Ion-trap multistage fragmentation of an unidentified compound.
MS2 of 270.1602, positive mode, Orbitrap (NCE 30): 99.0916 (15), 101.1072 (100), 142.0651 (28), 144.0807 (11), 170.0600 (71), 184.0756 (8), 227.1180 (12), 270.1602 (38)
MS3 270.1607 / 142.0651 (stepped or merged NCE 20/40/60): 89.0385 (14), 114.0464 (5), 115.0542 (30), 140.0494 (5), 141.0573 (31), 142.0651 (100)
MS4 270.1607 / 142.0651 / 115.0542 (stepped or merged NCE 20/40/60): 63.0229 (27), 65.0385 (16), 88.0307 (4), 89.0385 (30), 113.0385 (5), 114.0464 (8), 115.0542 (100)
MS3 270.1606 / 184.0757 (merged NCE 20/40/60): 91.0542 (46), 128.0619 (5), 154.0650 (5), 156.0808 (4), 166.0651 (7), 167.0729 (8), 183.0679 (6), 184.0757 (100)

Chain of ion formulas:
C16H20N3O+, minus C6H12N2O gives C10H8N+, minus CHN gives C9H7+
C16H20N3O+, minus C4H10N2 gives C12H10NO+
Q: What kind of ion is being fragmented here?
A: [M+H]+
Q: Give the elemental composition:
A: C16H19N3O
Q: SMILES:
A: CN1CCN(C(=O)Cc2cccc3ncccc23)CC1
